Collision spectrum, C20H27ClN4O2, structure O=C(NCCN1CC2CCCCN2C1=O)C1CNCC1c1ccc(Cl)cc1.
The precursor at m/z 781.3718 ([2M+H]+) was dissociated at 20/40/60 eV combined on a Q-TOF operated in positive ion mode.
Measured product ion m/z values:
m/z 167.118[9] <C9H15N2O+>;184.144[10] <C9H18N3O+>;196.146[9] <C10H18N3O+>;391.190[100] <C20H28ClN4O2+>
